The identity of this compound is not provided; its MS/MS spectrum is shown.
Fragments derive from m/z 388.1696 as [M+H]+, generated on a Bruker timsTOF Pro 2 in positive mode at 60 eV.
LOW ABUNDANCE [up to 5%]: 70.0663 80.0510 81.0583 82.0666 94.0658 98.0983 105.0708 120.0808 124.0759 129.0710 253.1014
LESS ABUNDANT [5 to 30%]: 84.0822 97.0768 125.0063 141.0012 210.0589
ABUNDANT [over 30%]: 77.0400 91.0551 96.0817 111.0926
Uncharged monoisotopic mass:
387.1617
Which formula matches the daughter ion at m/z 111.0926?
C6H11N2+
Hallmark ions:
91.0551 = benzyl/tropylium, 84.0822 = tetrahydropyridinium (piperidine type), 77.0400 = phenyl
Identify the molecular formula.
C20H25N3O3S
Which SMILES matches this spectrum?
O=C(CN1CCC(NS(=O)(=O)c2ccccc2)CC1)NCc1ccccc1
Identified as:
2-(4-benzenesulfonamidopiperidin-1-yl)-N-benzylacetamide
